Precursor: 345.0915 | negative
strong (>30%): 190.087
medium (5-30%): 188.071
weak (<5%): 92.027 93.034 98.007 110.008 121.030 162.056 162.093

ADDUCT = [M-H]-
FORMULA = C17H18N2O4S
SMILES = Cc1nc(COc2cccc(C(=O)N3CCCC3C(=O)O)c2)cs1
INSTRUMENT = Bruker timsTOF Pro 2
COLLISION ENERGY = 40 eV
CCS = 181.8
